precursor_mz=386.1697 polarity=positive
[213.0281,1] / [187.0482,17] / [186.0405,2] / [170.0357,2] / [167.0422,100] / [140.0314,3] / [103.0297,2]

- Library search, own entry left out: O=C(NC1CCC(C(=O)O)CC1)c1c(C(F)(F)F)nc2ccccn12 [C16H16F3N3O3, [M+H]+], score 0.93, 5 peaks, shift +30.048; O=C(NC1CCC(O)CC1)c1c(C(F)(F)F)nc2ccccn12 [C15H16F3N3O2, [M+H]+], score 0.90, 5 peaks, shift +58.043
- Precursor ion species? [M+H]+
- Formula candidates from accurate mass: C13H28N3O8P (+2.7 ppm), C18H22F3N3O3 (+2.8 ppm), C12H24F5N3O5 (-3.1 ppm), C15H31NO6S2 (+8.2 ppm); 86 CHNOPSFCl formulas within 10 ppm
- Which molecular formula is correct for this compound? C18H22F3N3O3
- Assign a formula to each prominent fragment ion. 187.0482 C8H6F3N2+
- Candidate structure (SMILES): O=C(NC(CO)C(O)C1CCCCC1)c1c(C(F)(F)F)nc2ccccn12
- What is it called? N-(1-cyclohexyl-1,3-dihydroxypropan-2-yl)-2-(trifluoromethyl)imidazo[1,2-a]pyridine-3-carboxamide
- MS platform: Bruker timsTOF Pro 2
- Collision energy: 60 eV
- CCS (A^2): 188.0
